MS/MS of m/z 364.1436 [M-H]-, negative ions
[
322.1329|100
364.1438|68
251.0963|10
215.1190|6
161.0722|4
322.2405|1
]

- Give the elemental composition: C18H24ClN3O3
- Which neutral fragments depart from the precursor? C2H2O (ketene) to 322.1329
- Annotation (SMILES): CC(=O)N(C)CC(=O)Nc1ccc(Cl)c(C(=O)NC2CCCCC2)c1
- MS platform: Bruker timsTOF Pro 2
- Collision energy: stepped 20/40/60 eV
- CCS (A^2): 196.8
